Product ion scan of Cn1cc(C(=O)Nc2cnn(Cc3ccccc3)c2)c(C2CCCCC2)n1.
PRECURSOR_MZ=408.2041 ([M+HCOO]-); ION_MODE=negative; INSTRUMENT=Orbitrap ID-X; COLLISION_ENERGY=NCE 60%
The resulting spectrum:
44.9977/1.00
271.1439/0.15
270.1362/0.14
108.0199/0.06
216.0891/0.03
107.0121/0.02
